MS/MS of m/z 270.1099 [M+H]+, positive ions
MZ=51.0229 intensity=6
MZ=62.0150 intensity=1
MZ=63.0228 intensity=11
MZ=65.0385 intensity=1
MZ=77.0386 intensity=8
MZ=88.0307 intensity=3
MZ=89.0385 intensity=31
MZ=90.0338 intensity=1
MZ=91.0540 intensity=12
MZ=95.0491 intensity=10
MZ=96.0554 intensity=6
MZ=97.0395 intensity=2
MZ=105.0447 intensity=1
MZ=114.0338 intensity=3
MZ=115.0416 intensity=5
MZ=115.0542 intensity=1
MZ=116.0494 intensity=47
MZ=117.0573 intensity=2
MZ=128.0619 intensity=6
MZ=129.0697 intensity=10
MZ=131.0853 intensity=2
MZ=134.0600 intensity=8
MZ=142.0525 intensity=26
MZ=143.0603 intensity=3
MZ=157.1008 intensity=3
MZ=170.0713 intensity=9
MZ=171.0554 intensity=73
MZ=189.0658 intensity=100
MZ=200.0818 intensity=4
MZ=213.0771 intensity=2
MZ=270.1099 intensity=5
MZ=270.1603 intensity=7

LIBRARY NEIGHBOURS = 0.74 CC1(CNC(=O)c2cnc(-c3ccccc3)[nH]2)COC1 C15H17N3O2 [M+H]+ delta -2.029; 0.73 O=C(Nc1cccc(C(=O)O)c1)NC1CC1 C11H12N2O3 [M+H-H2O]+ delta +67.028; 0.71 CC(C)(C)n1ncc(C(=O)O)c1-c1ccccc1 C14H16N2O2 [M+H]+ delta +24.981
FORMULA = C12H11N7O
PRECURSOR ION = C12H12N7O+
SMILES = O=C(NCc1nn[nH]n1)c1ccn(-c2ccccc2)n1
INSTRUMENT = Orbitrap ID-X, MSn scans merged into one pseudo-MS2
COLLISION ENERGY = stepped or merged NCE 20/30/40/60
